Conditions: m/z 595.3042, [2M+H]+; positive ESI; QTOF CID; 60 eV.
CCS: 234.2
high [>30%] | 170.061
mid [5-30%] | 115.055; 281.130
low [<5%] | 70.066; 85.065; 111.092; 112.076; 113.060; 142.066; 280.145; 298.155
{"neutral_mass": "297.1477", "formula": "C17H19N3O2", "precursor_ion": "C34H39N6O4+", "smiles": "CC1NC(=O)CCC1NC(=O)c1ccc(C2(C#N)CC2)cc1"}
